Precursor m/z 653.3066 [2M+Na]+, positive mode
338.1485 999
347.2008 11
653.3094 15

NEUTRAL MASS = 315.1583
FORMULA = C17H21N3O3
INSTRUMENT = Bruker timsTOF Pro 2
COLLISION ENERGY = 20/40/60 eV combined
CCS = 265.0
